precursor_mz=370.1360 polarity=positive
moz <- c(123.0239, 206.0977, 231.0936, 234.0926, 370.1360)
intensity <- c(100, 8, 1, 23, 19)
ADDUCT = [M+H]+
CANDIDATE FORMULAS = C20H17F2N3O2 (-0.4 ppm), C14H22ClF6NO (-1.9 ppm), C15H18ClF2N7 (+1.9 ppm), C17H18F3N3O3 (-3.5 ppm), C15H26ClFNO4P (+4.1 ppm); 48 CHNOPSFCl formulas within 5 ppm
FORMULA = C20H17F2N3O2
SMILES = O=C(c1ccc(F)cc1)N1CCCC(c2nc(-c3ccc(F)cc3)no2)C1
NAME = (R)-ADX-47273
INSTRUMENT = Orbitrap ID-X
COLLISION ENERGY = NCE 20%
